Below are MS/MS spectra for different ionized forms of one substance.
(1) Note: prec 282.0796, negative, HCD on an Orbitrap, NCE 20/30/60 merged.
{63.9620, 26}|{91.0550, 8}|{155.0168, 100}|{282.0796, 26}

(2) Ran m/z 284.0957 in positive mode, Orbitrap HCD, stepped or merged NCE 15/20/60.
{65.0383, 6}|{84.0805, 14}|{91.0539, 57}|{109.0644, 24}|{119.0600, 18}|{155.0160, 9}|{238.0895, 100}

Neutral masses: 283.0869 from 282.0796 as [M-H]-, 283.0884 from 284.0957 as [M+H]+.
FORMULA	C13H17NO4S
FRAGMENTS	from the [M-H]- precursor, 155.0168 C7H7O2S-, 91.0550 C7H7-, 63.9620 O2S-
SMILES	Cc1ccc(S(=O)(=O)N2CCCCC2C(=O)O)cc1
